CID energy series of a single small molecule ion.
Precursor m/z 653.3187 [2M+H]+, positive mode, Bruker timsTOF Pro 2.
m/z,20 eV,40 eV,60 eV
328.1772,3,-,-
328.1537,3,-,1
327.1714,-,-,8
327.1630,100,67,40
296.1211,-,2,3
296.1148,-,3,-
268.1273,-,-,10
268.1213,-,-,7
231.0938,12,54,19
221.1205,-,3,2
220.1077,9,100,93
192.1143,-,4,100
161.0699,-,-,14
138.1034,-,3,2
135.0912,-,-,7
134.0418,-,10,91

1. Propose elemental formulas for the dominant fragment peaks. 327.1630 C15H21F2N4O2+, 231.0938 C10H13F2N2O2+, 220.1077 C11H14N3O2+
2. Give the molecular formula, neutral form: C15H20F2N4O2
3. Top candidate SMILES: Cc1c(C2C(C(=O)N3CCC(F)(F)C3)CC(=O)N2C)cnn1C
